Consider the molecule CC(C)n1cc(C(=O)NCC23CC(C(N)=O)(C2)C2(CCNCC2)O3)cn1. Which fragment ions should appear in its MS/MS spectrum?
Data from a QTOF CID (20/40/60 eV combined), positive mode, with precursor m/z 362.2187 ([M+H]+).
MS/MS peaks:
- Abundant, over 30%: 95.0246, 137.0716, 344.2092, 362.2195
- Less abundant, 5 to 30%: 146.0969, 162.0919, 174.0921, 180.1028, 191.1184, 315.1822, 333.1929, 345.1978
CCS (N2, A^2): 195.4
